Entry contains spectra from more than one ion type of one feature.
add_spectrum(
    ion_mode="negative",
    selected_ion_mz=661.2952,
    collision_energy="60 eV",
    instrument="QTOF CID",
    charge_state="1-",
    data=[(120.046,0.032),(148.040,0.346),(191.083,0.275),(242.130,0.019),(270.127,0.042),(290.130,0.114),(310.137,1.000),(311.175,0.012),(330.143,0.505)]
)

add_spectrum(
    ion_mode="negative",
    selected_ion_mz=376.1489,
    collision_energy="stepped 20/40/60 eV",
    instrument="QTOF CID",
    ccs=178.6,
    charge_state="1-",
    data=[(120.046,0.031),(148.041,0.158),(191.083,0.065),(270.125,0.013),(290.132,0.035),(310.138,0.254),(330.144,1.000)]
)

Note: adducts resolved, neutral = 331.1512 from 661.2952 as [2M-H]-; 331.1507 from 376.1489 as [M+HCOO]-.
Formula	C15H20F3N3O2
Fragments	from the [2M-H]- precursor, 330.143 C15H19F3N3O2-; 310.137 C15H18F2N3O2-; 191.083 C10H11N2O2-; 148.040 C8H6NO2-
Smiles	O=C(NCc1cccc(O)c1)N1CCCN(CC(F)(F)F)CC1
